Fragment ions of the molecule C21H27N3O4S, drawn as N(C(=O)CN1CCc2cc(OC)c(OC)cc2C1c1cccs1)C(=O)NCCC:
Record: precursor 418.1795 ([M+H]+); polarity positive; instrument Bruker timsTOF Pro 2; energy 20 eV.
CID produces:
Abundant, 30-100%: 359.1069 [C18H19N2O4S+] | Less abundant, 5-30%: 259.0793 [C15H15O2S+] / 275.1032 [C14H15N2O4+] / 333.1273 [C17H21N2O3S+] / 361.1060 / 418.1807 [C21H28N3O4S+] | Low abundance, 0-5%: 97.0113 [C5H5S+]
